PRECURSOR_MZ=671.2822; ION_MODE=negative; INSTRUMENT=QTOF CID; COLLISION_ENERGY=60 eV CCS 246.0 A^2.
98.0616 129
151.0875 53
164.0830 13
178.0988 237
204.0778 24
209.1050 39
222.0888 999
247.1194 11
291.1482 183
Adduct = [2M-H]-
Formula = C15H20N4O5
Fragments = 291.1482 C14H19N4O3-; 222.0888 C10H12N3O3-; 178.0988 C9H12N3O-
Smiles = O=C(Cn1cc(NC(=O)C2(C(=O)O)CCC2)cn1)N1CCOCC1
Name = 1-({1-[2-(morpholin-4-yl)-2-oxoethyl]-1H-pyrazol-4-yl}carbamoyl)cyclobutane-1-carboxylic acid
